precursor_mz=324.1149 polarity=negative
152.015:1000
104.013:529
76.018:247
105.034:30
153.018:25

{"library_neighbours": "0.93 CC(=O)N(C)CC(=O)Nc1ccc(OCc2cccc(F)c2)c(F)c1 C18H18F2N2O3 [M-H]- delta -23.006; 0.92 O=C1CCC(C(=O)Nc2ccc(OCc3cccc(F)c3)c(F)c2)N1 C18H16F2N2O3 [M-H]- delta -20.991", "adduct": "[M-H]-", "candidate_formulas": "C18H16FN3O2 (-1.5 ppm), C8H20ClN9OS (+6.7 ppm), C17H21ClFNO2 (-7.1 ppm), C10H20F5N3OS (-7.8 ppm), C18H19N3OS (-8.3 ppm); 46 CHNOPSFCl formulas within 10 ppm", "formula": "C18H16FN3O2", "rdbe": "12", "smiles": "c1cc(C(=O)Nc2ccc(OC)c(F)c2)cc2nc(C)c(C)nc12", "name": "N-(3-fluoro-4-methoxyphenyl)-2,3-dimethylquinoxaline-6-carboxamide", "instrument": "Bruker timsTOF Pro 2", "collision_energy": "60 eV", "ccs": "270.8"}
